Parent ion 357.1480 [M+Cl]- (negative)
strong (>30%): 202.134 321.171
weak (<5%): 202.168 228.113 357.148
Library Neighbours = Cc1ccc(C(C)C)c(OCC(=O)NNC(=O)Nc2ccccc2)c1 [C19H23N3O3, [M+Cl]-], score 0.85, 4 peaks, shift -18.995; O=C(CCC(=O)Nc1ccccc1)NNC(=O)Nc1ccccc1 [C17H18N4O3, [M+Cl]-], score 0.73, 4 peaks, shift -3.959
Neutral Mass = 322.1794
Formula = C19H22N4O
Precursor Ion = C19H22ClN4O-
Smiles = CCC(C)C(NC(=O)Nc1ccccc1)c1nc2ccccc2[nH]1
Instrument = Orbitrap ID-X
Collision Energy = NCE 20%
